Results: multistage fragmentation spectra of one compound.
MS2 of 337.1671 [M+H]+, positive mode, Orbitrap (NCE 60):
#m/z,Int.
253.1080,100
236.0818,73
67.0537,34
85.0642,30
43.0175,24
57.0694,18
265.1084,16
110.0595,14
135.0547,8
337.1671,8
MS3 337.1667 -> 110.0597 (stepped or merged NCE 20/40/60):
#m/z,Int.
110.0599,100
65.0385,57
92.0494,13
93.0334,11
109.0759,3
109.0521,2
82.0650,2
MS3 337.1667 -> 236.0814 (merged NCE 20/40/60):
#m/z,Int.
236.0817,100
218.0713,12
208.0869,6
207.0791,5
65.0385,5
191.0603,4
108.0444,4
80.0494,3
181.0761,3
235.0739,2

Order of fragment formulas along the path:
C19H21N4O2+ -(C13H13N3O)-> C6H8NO+
C19H21N4O2+ -(C5H11NO)-> C14H10N3O+
Formula: C19H20N4O2
Name: GNF-Pf-2034
Smiles: Oc1cccc(Nc2nc(NCC3CCCO3)c3ccccc3n2)c1
